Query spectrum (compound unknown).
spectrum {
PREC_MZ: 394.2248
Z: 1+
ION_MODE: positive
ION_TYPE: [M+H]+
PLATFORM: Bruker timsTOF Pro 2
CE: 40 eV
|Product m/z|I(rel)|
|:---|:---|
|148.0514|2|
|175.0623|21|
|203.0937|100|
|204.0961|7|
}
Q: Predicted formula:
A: C22H27N5O2
Q: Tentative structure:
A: CCn1cc(C(=O)N2CCC(c3ccccc3)C(CO)C2)c(-c2cnn(C)c2)n1
Q: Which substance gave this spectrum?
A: [(3R,4R)-1-{1-ethyl-1'-methyl-1H,1'H-[3,4'-bipyrazole]-4-carbonyl}-4-phenylpiperidin-3-yl]methanol
